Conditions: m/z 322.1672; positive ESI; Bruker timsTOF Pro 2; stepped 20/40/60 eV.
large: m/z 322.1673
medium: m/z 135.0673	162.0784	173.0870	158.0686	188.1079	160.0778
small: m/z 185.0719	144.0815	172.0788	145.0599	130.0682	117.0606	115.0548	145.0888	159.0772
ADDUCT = [M+H]+
NEUTRAL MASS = 321.1590
PRECURSOR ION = C18H20N5O+
FRAGMENTS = 188.1079 C12H14NO+; 162.0784 C7H8N5+; 160.0778 C10H10NO+; 145.0888 C10H11N+; 144.0815 C10H10N+; 135.0673 C6H7N4+; 115.0548 C9H7+
FORMULA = C18H19N5O
RDBE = 12
GROUPS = methoxy, aniline nitrogen, benzene ring
SMILES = COc1ccc2c(c1)C1(CC1)CN(c1ccc3nnc(C)n3n1)C2
